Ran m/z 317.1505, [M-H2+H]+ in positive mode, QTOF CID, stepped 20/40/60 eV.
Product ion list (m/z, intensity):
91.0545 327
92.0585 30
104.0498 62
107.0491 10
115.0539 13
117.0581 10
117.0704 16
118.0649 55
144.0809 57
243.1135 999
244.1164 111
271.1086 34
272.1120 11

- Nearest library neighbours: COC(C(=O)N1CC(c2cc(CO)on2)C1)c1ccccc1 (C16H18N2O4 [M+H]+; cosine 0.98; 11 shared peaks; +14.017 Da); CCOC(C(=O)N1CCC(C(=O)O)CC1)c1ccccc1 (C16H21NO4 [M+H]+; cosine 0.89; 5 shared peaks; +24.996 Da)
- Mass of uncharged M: 318.1604
- Neutral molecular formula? C15H19FN6O
- Identify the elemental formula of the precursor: C15H18FN6O+
- Label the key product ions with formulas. 271.1086 C13H12FN6+, 243.1135 C12H13N5O+
- What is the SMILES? CCN1CCN(C(=O)Nc2ccncc2F)CC1c1ncc[nH]1
